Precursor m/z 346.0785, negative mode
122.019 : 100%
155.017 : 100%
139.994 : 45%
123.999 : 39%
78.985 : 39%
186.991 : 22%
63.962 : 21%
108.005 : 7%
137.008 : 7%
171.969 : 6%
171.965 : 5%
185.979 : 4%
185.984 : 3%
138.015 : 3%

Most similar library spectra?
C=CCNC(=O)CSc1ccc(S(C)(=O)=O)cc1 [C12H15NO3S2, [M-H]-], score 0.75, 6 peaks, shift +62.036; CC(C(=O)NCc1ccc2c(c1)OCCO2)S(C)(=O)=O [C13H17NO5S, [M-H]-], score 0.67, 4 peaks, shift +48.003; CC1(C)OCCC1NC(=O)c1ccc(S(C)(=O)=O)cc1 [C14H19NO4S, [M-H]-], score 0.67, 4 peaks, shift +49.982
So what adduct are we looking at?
[M+HCOO]-
Candidate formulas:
C13H19NO3S2 (-1.1 ppm), C9H15N7OS2 (+7.8 ppm), C10H14F3NO6 (+9.9 ppm); 43 CHNOPSFCl formulas within 10 ppm
Deduce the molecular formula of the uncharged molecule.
C13H19NO3S2
Elemental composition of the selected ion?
C14H20NO5S2-
Major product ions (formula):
155.017 C7H7O2S-; 139.994 C6H4O2S-; 123.999 C6H4OS-; 122.019 C7H6S-; 78.985 CH3O2S-
Write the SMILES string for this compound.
CC(C)CNC(=O)CSc1ccc(S(C)(=O)=O)cc1
Instrument:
Bruker timsTOF Pro 2
CE:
60 eV
Collision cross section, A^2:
175.0
